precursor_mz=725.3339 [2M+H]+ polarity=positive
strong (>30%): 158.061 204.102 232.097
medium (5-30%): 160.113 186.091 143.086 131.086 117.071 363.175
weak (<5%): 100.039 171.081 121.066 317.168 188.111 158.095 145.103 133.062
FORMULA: C22H22N2O3
FRAGMENTS: 232.097 C13H14NO3+, 204.102 C12H14NO2+, 186.091 C12H12NO+, 160.113 C11H14N+, 158.061 C10H8NO+, 143.086 C11H11+, 131.086 C10H11+, 117.071 C9H9+
RDBE: 13
GROUPS: carboxylic acid, amide, benzene ring, indole, piperidine
NAME: 1-(1-methyl-1H-indole-2-carbonyl)-4-phenylpiperidine-4-carboxylic acid
SMILES: Cn1c(C(=O)N2CCC(C(=O)O)(c3ccccc3)CC2)cc2ccccc21
INSTRUMENT: Bruker timsTOF Pro 2
COLLISION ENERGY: 60 eV
CCS: 268.3
